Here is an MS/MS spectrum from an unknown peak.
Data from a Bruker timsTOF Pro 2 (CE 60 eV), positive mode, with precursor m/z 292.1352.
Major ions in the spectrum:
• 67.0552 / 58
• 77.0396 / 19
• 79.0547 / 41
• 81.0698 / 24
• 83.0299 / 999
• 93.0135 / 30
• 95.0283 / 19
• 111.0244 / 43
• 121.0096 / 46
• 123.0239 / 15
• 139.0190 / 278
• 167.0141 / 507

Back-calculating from [M+H]+, 292.1352 - 1.0073 yields a neutral mass of 291.1279 Da.
Candidate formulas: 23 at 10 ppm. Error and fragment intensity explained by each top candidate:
C9H18FN7OS +0.6 ppm, 100%
C16H18FNO3 +2.9 ppm, 100%
C11H19ClFN5O +5.9 ppm, 96%
C10H19FN5O2P +6.5 ppm, 98%
C9H15F2N7O2 +8.2 ppm, 100%
Fragments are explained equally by C16H18FNO3 and C9H15F2N7O2; identified formula C16H18FNO3 (+2.9 ppm, RDBE 8).
The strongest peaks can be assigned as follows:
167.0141 C8H4FO3+, loss of C8H15N
139.0190 C7H4FO2+, loss of C9H15NO
121.0096 C7H2FO+, loss of C9H17NO2
111.0244 C6H4FO+, loss of C10H15NO2
67.0552 C5H7+, loss of C11H12FNO3
Thus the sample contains 4-{[3-(cyclopent-2-en-1-yl)propyl]carbamoyl}-3-fluorobenzoic acid (C16H18FNO3), drawn as O=C(O)c1ccc(C(=O)NCCCC2C=CCC2)c(F)c1.
